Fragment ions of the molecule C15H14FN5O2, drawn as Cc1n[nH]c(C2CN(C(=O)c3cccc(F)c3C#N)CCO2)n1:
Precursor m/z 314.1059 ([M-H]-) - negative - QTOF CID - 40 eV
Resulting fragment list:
mz: [227.074,215.075,214.066,149.083,149.047,134.042,124.051,120.025,100.019,96.057]
intensity: [0.033,0.025,0.021,0.026,0.069,0.026,0.068,1.000,0.022,0.130]
